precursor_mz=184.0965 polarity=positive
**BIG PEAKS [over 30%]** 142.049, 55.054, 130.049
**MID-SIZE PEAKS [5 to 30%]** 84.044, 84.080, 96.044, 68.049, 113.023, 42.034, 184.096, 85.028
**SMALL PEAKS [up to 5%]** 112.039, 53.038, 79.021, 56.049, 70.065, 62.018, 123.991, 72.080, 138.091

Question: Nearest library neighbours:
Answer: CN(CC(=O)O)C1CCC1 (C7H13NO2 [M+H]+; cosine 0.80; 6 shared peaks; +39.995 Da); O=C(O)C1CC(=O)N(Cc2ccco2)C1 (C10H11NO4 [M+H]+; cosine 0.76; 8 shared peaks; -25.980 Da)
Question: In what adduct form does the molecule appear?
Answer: [M+H]+
Question: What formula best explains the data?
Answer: C9H13NO3
Question: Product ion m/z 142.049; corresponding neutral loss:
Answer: C3H6
Question: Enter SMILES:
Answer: O=C(O)C1CC(=O)N(CC2CC2)C1
Question: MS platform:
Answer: Orbitrap ID-X
Question: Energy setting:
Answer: NCE 30
